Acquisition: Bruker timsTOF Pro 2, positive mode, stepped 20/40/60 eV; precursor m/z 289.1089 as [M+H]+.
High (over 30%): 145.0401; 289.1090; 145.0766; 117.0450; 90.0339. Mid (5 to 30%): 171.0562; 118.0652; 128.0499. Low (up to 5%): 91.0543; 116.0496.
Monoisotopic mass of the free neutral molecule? 288.1011. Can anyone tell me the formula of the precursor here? C17H13N4O+. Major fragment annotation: 171.0562 C10H7N2O+, 145.0766 C9H9N2+, 145.0401 C8H5N2O+, 128.0499 C9H6N+, 117.0450 C7H5N2+. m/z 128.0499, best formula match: C9H6N+. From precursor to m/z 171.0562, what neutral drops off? C7H6N2. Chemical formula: C17H12N4O. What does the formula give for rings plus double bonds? 14. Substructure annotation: amide, benzene ring, pyridine, pyrazole. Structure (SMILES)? c1ccc(C(=O)Nc2cnc3ccccc3c2)c2[nH]ncc12.
